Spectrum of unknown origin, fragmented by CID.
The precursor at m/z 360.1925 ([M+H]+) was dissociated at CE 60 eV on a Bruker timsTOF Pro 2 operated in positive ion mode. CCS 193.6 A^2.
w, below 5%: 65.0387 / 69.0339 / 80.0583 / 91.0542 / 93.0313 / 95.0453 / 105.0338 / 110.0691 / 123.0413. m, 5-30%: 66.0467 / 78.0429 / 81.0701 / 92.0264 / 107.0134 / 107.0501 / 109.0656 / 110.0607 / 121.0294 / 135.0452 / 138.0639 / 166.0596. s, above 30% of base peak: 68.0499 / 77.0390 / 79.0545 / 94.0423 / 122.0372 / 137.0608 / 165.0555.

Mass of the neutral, [M+H]+ basis: 360.1925 - 1.0073 = 359.1852 Da
Even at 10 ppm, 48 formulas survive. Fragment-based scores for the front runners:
C12H25N9O2S +0.1 ppm, 99%
C19H25N3O4 +2.0 ppm, 99%
C13H26N7O3P +4.9 ppm, 100%
C12H22FN9O3 +6.3 ppm, 100%
Tie-break: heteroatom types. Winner C19H25N3O4 (+2.0 ppm, RDBE 9); runner-up C13H26N7O3P needs more element kinds.
Peak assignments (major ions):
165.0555 C9H9O3+, loss of C10H17N3O
137.0608 C8H9O2+, loss of C11H17N3O2
121.0294 C7H5O2+, loss of C12H21N3O2
109.0656 C7H9O+, loss of C12H17N3O3
79.0545 C6H7+, loss of C13H19N3O4
77.0390 C6H5+, loss of C13H21N3O4; phenyl
68.0499 C4H6N+, loss of C15H20N2O4
Substructure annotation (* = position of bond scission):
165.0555 *C(=O)c1ccc(OC)c(OC)c1
137.0608 *c1ccc(OC)c(OC)c1
Result: 1-(3,4-dimethoxybenzoyl)-4-[(3,5-dimethyl-1,2-oxazol-4-yl)methyl]piperazine | C19H25N3O4 | COc1ccc(C(=O)N2CCN(Cc3c(C)noc3C)CC2)cc1OC
